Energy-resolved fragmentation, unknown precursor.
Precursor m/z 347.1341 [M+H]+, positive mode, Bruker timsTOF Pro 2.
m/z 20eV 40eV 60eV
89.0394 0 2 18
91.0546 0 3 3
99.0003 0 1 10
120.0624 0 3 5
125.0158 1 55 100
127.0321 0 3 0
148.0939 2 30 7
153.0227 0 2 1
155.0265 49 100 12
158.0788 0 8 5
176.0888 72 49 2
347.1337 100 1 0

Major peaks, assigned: 176.0888 C8H12F2NO+, 148.0939 C7H12F2N+. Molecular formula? C16H21ClF2N2O2. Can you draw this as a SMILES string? COc1cc(Cl)ccc1CNC(=O)C1CCN(CC(F)F)CC1.
